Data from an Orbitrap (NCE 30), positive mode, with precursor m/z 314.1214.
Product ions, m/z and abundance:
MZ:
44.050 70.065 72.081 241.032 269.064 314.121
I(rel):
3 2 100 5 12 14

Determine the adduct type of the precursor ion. [M+H]+
Which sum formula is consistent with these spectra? C18H19NO2S
Report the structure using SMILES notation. CN(C)CCOc1ccc2c(c1)Sc1ccccc1CC2=O
